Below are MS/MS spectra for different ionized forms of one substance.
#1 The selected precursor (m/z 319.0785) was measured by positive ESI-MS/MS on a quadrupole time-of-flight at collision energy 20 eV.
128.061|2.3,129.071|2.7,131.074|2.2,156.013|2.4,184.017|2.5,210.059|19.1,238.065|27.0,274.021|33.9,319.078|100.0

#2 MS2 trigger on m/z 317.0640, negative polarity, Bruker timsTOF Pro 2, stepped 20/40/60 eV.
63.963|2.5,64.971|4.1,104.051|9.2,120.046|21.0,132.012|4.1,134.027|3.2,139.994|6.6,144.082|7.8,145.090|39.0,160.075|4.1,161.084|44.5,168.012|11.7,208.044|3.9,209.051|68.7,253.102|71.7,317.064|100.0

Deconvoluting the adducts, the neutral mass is 318.0712 from 319.0785 as [M+H]+, 318.0713 from 317.0640 as [M-H]-.
1. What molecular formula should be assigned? C12H18N2O4S2
2. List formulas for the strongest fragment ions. from the [M+H]+ precursor, 274.021 C10H12NO4S2+, 210.059 C10H12NO2S+
3. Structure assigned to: N4-(cyclopropylmethyl)-N1,N1-dimethylbenzene-1,4-disulfonamide
4. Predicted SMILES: CN(C)S(=O)(=O)c1ccc(S(=O)(=O)NCC2CC2)cc1
